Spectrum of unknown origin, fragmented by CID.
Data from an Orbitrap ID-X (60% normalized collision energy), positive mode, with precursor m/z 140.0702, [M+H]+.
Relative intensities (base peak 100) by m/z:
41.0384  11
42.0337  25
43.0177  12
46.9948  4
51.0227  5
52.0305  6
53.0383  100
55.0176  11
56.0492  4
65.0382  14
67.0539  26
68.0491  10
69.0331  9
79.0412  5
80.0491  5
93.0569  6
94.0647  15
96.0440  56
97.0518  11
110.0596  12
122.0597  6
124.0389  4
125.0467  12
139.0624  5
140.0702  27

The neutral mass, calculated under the [M+H]+ assumption, is 140.0702 - 1.0073 = 139.0629 Da.
The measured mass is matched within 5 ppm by C7H9NO2 alone (-2.9 ppm, RDBE 4).
Taking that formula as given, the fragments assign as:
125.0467 C6H7NO2+, loss of a methyl radical (CH3)
122.0597 C7H8NO+, loss of water (H2O)
110.0596 C6H8NO+, loss of formaldehyde (CH2O)
97.0518 C5H7NO+, loss of C2H3O
96.0440 C5H6NO+, loss of C2H4O
94.0647 C6H8N+, loss of CH2O2
68.0491 C4H6N+, loss of C3H4O2
Structural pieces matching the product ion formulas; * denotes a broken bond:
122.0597 *c1c(C)n(C)ccc1=O
These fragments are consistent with deferiprone, C7H9NO2 (Cc1c(O)c(=O)ccn1C).
How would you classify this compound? Pyridines and derivatives / Methylpyridines
